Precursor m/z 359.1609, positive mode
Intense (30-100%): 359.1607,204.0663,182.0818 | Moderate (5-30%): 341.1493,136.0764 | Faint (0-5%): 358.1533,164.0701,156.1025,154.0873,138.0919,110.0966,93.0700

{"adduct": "[M+H]+", "candidate_formulas": "C14H25F3N2O3S (-0.5 ppm), C19H22N2O5 (+2.1 ppm), C17H27O6P (-2.5 ppm), C22H24F2S (-8.5 ppm); 73 CHNOPSFCl formulas within 10 ppm", "formula": "C19H22N2O5", "precursor_ion": "C19H23N2O5+", "fragments": "341.1493 C19H21N2O4+; 204.0663 C11H10NO3+; 182.0818 C9H12NO3+; 138.0919 C8H12NO+; 136.0764 C8H10NO+", "groups": "carboxylic acid; amide; methoxy; benzene ring; indole; pyrrolidine", "smiles": "COc1cc2cc(C(=O)N3CCC4(C(=O)O)CCCC34)[nH]c2cc1OC", "instrument": "Bruker timsTOF Pro 2", "collision_energy": "20 eV", "ccs": "189.1"}
